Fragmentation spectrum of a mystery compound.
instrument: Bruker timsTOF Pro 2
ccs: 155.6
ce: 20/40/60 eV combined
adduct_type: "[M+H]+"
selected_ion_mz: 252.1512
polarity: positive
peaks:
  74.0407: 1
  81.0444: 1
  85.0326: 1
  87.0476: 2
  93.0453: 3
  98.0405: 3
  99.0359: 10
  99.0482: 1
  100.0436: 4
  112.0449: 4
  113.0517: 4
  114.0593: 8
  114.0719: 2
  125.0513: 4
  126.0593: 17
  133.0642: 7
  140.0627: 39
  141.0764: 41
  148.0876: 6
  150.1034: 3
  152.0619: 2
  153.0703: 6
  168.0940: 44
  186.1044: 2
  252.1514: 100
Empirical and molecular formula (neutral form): C13H18FN3O
Anyone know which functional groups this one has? morpholine, pyrimidine, aryl fluoride
Proposed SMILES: CCc1ncnc(N2CCOCC2C2CC2)c1F
